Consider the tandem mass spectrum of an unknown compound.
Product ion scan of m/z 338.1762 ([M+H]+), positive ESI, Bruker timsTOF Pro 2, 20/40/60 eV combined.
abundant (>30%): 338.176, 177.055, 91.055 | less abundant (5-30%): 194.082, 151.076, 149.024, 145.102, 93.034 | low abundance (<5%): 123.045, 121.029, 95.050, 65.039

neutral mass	337.1678
precursor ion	C21H24NO3+
fragments	194.082 C10H12NO3+; 177.055 C10H9O3+; 91.055 C7H7+
formula	C21H23NO3
rdbe	11
groups	amide, benzene ring
smiles	O=C(NCC1(c2ccccc2)CCC1)c1ccc2c(c1)OCCCO2
